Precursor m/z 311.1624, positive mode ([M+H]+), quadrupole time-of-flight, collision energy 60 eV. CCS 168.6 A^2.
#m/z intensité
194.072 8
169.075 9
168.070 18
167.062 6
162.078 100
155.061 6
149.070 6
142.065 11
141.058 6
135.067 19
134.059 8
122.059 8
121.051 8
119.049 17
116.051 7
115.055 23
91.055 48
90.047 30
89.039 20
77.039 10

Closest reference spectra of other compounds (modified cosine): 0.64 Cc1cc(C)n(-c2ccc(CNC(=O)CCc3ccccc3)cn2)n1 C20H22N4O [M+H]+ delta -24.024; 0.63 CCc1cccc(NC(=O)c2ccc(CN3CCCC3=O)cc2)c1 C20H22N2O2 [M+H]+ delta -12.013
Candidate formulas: C14H23N4O2P (-2.4 ppm), C16H18N6O (+2.9 ppm), C13H28ClN2O2P (-8.3 ppm); 32 CHNOPSFCl formulas within 10 ppm
Provide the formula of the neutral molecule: C16H18N6O
Product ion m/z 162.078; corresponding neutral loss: C9H11NO
Identify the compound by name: N-ethyl-3-[({2-methyl-[1,2,4]triazolo[1,5-b]pyridazin-6-yl}amino)methyl]benzamide
What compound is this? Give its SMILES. CCNC(=O)c1cccc(CNc2ccc3nc(C)nn3n2)c1
